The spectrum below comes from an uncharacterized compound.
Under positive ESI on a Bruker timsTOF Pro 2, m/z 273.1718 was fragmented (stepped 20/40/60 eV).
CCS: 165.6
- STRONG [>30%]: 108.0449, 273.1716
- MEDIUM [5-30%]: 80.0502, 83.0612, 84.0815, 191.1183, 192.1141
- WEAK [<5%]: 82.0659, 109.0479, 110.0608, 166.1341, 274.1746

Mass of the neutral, [M+H]+ basis: 273.1718 - 1.0073 = 272.1645 Da
Taking C15H20N4O from the 11 candidates at 10 ppm (+3.0 ppm error, RDBE 8).
Which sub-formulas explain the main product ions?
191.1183 C11H15N2O+, loss of C4H6N2
108.0449 C6H6NO+, loss of C9H15N3
84.0815 C5H10N+, loss of C10H11N3O; tetrahydropyridinium (piperidine type)
83.0612 C4H7N2+, loss of C11H14N2O
80.0502 C5H6N+, loss of C10H15N3O
Fragmentation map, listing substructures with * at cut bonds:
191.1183 *C1CCCCN1C(=O)c1c[nH]cc1C
108.0449 *C(=O)c1c[nH]cc1C
84.0815 *C1CCCCN1*
83.0612 *c1ccnn1C
Taken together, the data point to 2-(1-methyl-1H-pyrazol-5-yl)-1-(4-methyl-1H-pyrrole-3-carbonyl)piperidine (C15H20N4O; Cc1c[nH]cc1C(=O)N1CCCCC1c1ccnn1C).
